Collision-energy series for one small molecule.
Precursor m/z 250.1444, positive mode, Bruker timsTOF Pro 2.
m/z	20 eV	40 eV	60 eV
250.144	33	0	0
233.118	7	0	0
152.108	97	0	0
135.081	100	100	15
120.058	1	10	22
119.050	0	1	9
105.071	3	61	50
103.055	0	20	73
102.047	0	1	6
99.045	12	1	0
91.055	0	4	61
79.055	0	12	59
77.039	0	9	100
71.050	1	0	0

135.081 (C9H11O+) is most intense at low collision energy but is overtaken by 77.039 (C6H5+) at high collision energy.
- Note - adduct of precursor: [M+H]+
- Can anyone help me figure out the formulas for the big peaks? 152.108 C9H14NO+, 135.081 C9H11O+, 120.058 C8H8O+, 105.071 C8H9+, 103.055 C8H7+, 99.045 C5H7O2+, 91.055 C7H7+, 79.055 C6H7+
- Candidate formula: C14H19NO3
- Proposed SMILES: COc1cccc(CCNC(=O)C2CCOC2)c1
- What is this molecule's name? N-[2-(3-methoxyphenyl)ethyl]oxolane-3-carboxamide
